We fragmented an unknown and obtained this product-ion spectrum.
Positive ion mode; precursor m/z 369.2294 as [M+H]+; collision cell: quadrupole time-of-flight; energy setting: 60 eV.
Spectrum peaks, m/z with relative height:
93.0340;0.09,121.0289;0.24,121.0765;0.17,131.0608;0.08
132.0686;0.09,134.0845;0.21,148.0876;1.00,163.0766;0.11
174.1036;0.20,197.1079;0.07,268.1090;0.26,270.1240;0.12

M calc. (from [M+H]+): 369.2294 - 1.0073 = 368.2221 Da
Within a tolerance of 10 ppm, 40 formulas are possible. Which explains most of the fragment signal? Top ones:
C21H28N4O2 +2.4 ppm, 100%
C16H29ClN8 +4.8 ppm, 84%
C14H25FN10O +6.6 ppm, 84%
Fragment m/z 163.0766 (C10H11O2+) is derivable from C21H28N4O2 only; C16H29ClN8 lacks the atoms for it.
Looks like C21H28N4O2 is the answer: fragments fit, +2.4 ppm, RDBE 10.
My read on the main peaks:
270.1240 C15H16N3O2+, loss of C6H13N
268.1090 C15H14N3O2+, loss of C6H15N
174.1036 C10H12N3+, loss of C11H17NO2
148.0876 C8H10N3+, loss of C13H19NO2
134.0845 C8H10N2+, loss of C13H19N2O2
121.0765 C7H9N2+, loss of C14H20N2O2
121.0289 C7H5O2+, loss of C14H24N4
Matched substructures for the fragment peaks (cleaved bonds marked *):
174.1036 *c1ccnc(N2CCN(C)CC2)c1
121.0289 *Oc1cccc(C(*)=O)c1
Solution: N-{[2-(4-methylpiperazin-1-yl)pyridin-4-yl]methyl}-3-propoxybenzamide (C21H28N4O2), SMILES CCCOc1cccc(C(=O)NCc2ccnc(N3CCN(C)CC3)c2)c1.
